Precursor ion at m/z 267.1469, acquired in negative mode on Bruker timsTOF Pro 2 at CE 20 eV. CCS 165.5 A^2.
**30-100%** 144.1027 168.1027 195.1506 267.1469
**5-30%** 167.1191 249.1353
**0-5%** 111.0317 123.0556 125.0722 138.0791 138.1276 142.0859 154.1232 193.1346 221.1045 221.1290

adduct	[M-H]-
neutral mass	268.1535
precursor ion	C12H19N4O3-
fragments	249.1353 C12H17N4O2-; 144.1027 C7H14NO2-
neutral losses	H2O (water) to 249.1353
formula	C12H20N4O3
rdbe	5
groups	carboxylic acid, amide
smiles	CCn1cc(C(=O)N(C)C(CC(C)C)C(=O)O)nn1
